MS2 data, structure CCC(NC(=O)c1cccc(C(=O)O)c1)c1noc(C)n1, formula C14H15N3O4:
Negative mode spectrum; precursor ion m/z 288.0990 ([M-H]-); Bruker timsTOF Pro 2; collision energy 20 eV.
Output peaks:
strong (>30%): 83.0255 160.0772 288.0994
medium (5-30%): 204.0667
weak (<5%): 120.0454 123.0572
CCS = 175.6
